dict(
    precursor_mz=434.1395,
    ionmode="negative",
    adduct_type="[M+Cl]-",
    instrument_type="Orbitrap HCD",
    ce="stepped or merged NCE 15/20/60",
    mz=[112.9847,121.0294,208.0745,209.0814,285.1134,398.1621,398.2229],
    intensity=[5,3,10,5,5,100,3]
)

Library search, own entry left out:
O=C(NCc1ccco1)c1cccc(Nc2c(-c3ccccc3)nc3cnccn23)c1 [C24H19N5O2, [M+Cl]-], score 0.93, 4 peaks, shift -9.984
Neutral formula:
C23H21N5O2
Fragment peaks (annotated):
398.1621 C23H20N5O2-; 208.0745 C12H8N4-
Detected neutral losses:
ClH (hydrogen chloride) to 398.1621
Determine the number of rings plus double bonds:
16
Best-matching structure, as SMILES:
C1CN(C(=O)c2cccc(Nc3c(-c4ccccc4)nc4cnccn34)c2)CCO1
What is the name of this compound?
N-[3-(MORPHOLINE-4-CARBONYL)PHENYL]-2-PHENYLIMIDAZO[1,2-A]PYRAZIN-3-AMINE
